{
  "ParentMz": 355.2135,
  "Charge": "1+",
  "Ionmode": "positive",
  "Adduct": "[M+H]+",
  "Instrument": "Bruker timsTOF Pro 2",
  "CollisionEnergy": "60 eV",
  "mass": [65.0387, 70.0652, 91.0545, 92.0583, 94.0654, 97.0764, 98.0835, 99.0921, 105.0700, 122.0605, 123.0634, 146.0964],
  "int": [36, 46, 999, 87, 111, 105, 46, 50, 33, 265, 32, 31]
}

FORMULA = C20H26N4O2
SMILES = c1(CN2CCN(CC(=O)NCc3ccc(OC)nc3)CC2)ccccc1
